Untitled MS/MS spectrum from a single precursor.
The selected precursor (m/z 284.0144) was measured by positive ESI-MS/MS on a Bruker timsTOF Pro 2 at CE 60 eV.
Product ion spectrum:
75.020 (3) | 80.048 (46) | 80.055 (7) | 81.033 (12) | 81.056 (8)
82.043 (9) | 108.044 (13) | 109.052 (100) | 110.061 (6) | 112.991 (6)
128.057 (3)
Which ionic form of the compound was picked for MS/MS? [M+H]+. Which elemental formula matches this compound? C12H10ClNO3S. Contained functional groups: phenol, aniline nitrogen, sulfonamide, benzene ring, aryl chloride. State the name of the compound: 4-chloro-N-(3-hydroxyphenyl)benzene-1-sulfonamide. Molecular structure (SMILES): O=S(=O)(Nc1cccc(O)c1)c1ccc(Cl)cc1.
